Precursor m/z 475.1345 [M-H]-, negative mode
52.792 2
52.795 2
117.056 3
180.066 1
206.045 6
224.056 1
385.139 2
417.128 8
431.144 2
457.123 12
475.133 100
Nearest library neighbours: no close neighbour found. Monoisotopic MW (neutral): 476.1431. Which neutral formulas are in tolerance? C14H29Cl2F3N4O6 (+0.3 ppm), C22H24N2O10 (-2.8 ppm), C19H32F3O4PS2 (-2.9 ppm), C24H26FO7P (+3.7 ppm); 192 CHNOPSFCl formulas within 5 ppm. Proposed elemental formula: C22H24N2O10. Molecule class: Tetracarboxylic acids and derivatives. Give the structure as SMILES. O=C(O)CN(CC(=O)O)c1ccccc1OCCOc1ccccc1N(CC(=O)O)CC(=O)O. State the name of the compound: BAPTA. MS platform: Orbitrap ID-X. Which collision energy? NCE 20.
